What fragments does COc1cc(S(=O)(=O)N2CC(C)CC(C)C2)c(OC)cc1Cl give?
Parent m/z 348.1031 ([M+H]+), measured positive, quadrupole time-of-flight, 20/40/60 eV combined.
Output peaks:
77.039 21 C6H5+
98.097 45 C6H12N+
108.057 23
111.000 14 C6H4Cl+
112.113 49 C7H14N+
125.987 14
141.011 16 C7H6ClO+
143.026 16 C7H8ClO+
171.021 22 C8H8ClO2+
234.983 17 C8H8ClO4S+
348.104 100 C15H23ClNO4S+
